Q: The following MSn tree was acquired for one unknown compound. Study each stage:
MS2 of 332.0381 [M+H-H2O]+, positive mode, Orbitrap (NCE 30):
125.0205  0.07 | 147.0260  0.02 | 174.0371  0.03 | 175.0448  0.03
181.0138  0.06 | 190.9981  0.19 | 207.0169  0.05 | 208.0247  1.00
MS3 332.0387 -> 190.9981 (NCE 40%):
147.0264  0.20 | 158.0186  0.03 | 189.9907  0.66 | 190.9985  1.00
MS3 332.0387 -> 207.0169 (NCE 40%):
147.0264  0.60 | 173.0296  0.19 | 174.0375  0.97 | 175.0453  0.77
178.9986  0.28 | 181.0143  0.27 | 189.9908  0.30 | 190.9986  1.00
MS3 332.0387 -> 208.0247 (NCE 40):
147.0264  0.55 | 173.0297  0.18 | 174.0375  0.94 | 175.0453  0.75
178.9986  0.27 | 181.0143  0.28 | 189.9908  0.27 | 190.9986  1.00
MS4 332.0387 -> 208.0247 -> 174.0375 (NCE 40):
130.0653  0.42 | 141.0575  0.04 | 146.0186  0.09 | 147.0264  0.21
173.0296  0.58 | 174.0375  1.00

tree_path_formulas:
C14H13F3NOS2+ -(C4H6F3NO)-> C10H7S2+
C14H13F3NOS2+ -(C4H4F3O)-> C10H9NS2+
C14H13F3NOS2+ -(C4H3F3O)-> C10H10NS2+ -(H2S)-> C10H8NS+
Write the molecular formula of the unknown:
C14H14F3NO2S2
Assigned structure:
c1(-c2ccc(C(O)CNC(=O)CCC(F)(F)F)s2)ccsc1
